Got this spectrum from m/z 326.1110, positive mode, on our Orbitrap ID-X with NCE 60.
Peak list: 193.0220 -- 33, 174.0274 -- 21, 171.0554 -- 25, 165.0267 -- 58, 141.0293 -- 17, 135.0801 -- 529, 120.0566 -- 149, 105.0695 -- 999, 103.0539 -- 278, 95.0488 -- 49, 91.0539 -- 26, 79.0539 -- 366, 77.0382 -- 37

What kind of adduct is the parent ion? [M+H]+. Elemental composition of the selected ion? C15H15F3N3O2+. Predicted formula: C15H14F3N3O2. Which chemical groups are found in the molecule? amide; methoxy; benzene ring; pyrimidine; trifluoromethyl. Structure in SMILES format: O=C(NCCc1cccc(OC)c1)c1nccc(C(F)(F)F)n1.
